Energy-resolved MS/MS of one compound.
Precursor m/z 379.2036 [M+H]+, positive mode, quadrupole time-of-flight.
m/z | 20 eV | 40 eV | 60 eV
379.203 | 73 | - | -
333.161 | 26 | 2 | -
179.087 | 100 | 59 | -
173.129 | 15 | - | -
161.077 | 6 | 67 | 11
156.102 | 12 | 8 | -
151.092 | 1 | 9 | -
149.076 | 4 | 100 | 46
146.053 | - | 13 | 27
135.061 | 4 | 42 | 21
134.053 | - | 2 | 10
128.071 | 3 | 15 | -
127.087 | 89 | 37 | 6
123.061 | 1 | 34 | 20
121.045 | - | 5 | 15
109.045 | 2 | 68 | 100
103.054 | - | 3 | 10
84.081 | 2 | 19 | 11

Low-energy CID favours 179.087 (C11H12FO+), whereas high-energy CID favours 109.045 (C7H6F+).
1. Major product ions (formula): 333.161 C18H22FN2O3+; 179.087 C11H12FO+; 173.129 C8H17N2O2+; 161.077 C11H10F+; 156.102 C8H14NO2+; 149.076 C10H10F+; 146.053 C10H7F+; 135.061 C9H8F+
2. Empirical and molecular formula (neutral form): C20H27FN2O4
3. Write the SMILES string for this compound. CCOC(=O)N1CCC(NC(=O)C2(c3cccc(F)c3)CCOCC2)CC1
